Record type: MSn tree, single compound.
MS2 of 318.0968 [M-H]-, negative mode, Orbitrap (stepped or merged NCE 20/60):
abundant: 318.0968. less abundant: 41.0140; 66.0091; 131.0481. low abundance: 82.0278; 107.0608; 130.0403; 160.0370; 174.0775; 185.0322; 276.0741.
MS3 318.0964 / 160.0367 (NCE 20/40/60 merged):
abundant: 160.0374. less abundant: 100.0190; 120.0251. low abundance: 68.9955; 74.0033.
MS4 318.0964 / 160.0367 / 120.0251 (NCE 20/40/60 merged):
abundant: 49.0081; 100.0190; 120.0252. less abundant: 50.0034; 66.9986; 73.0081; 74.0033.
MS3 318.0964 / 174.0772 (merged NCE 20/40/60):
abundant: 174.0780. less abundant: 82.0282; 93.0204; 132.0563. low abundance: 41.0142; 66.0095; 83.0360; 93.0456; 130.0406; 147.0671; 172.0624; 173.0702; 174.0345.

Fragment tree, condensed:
C15H11F3N5-, minus C8H6N4 gives C7H5F3N-, minus F2H2 gives C7H3FN-
C15H11F3N5-, minus C7H3F3 gives C8H8N5-
Neutral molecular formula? C15H12F3N5
Best-matching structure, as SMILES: FC(F)(F)c1cccc(Nc2c3c(nc4ncnn24)CCC3)c1
